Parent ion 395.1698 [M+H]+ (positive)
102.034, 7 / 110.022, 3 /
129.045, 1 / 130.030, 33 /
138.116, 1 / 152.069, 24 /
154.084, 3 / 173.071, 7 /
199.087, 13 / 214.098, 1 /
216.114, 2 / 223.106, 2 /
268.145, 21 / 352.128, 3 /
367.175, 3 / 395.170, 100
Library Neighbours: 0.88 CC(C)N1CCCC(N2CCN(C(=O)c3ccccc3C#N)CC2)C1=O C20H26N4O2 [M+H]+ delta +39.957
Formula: C19H21F3N4O2
Fragments: 268.145 C16H18N3O+, 173.071 C10H9N2O+, 152.069 C6H9F3N+
Smiles: N1(C(=O)c2ccccc2C#N)CCN(C2CCCN(CC(F)(F)F)C2=O)CC1
Name: 2-{4-[2-oxo-1-(2,2,2-trifluoroethyl)piperidin-3-yl]piperazine-1-carbonyl}benzonitrile
Instrument: Bruker timsTOF Pro 2
Collision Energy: 20/40/60 eV combined
Ccs: 186.9
